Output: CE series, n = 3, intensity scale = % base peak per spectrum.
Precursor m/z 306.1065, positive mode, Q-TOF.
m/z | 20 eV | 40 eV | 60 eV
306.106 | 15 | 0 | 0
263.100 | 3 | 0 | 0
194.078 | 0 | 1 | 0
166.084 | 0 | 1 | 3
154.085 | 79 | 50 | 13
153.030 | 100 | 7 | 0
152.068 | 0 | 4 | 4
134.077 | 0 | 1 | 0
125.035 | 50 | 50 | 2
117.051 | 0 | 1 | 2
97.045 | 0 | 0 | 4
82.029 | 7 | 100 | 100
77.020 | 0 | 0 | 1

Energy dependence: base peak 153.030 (C6H5N2O3+) at low CE -> 82.029 (C4H4NO+) at high CE.
adduct: [M+H]+
fragments: 154.085 C6H11F3N+; 153.030 C6H5N2O3+; 82.029 C4H4NO+
formula: C12H14F3N3O3
name: 1-{2-oxo-2-[3-(trifluoromethyl)piperidin-1-yl]ethyl}-1,2,3,4-tetrahydropyrimidine-2,4-dione
smiles: O=C(Cn1ccc(=O)[nH]c1=O)N1CCCC(C(F)(F)F)C1
